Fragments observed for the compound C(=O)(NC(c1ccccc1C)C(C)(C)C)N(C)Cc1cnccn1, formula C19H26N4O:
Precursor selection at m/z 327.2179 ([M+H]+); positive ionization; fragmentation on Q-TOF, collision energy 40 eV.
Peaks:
124.087 100
105.070 65
81.046 29
119.086 29
93.045 25
95.061 3
83.061 3
150.067 3
103.055 2
CCS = 180.2
